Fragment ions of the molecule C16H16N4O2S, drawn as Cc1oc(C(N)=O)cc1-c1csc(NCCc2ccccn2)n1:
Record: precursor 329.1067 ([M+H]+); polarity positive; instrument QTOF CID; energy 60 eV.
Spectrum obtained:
77.0385	61	C6H5+
78.0340	302	C5H4N+
79.0536	28
94.0650	25	C6H8N+
97.0109	37
106.0653	999	C7H8N+
109.0109	64
111.0268	101
122.0060	24
124.0215	63
136.0215	40	C7H6NS+
137.0055	32
150.0243	32	C7H6N2S+
151.0307	30
163.0326	61	C8H7N2S+
164.0396	37	C8H8N2S+
165.0483	30	C8H9N2S+
177.0122	30	C8H5N2OS+
191.0277	42	C9H7N2OS+
193.0418	22	C9H9N2OS+
CCS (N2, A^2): 173.0
